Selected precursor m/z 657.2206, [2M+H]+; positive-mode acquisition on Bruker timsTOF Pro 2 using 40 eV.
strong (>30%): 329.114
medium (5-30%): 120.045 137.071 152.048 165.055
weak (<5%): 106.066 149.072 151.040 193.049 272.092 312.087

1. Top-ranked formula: C17H16N2O5
2. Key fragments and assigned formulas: 329.114 C17H17N2O5+, 165.055 C9H9O3+, 120.045 C7H6NO+
3. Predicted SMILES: NC(=O)c1ccc(NC(=O)COc2ccc3c(c2)OCCO3)cc1
